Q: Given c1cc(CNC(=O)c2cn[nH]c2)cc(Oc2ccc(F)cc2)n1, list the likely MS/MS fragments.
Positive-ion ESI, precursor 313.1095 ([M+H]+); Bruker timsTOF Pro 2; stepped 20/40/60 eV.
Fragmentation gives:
78.0345;3 80.0500;3 [C5H6N+] 95.0244;49 [C4H3N2O+] 107.0608;5 [C6H7N2+] 108.0683;2 [C6H8N2+]
174.0716;9 [C11H9FN+] 190.0665;11 [C11H9FNO+] 202.0665;5 [C12H9FNO+] 203.0740;5 217.0773;4 [C12H10FN2O+]
218.0846;4 [C12H11FN2O+] 219.0927;6 [C12H12FN2O+] 313.1100;100 [C16H14FN4O2+]
CCS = 173.3
